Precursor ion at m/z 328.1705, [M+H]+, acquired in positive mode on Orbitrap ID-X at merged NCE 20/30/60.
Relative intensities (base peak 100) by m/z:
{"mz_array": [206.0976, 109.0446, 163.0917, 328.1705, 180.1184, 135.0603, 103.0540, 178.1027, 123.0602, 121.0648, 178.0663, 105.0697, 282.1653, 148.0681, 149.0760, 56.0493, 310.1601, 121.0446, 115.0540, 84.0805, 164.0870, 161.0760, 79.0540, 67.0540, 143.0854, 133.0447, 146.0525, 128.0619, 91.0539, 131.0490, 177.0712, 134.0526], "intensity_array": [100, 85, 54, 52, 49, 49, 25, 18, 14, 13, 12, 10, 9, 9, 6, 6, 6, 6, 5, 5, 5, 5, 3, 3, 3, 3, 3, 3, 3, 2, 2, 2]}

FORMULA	C20H22FNO2
FRAGMENTS	206.0976 C12H13FNO+; 180.1184 C11H15FN+; 163.0917 C11H12F+; 135.0603 C9H8F+; 109.0446 C7H6F+
SMILES	O=C(C(O)Cc1ccccc1)N1CCC(c2ccc(F)cc2)CC1
NAME	(2S)-1-[4-(4-fluorophenyl)piperidin-1-yl]-2-hydroxy-3-phenylpropan-1-one
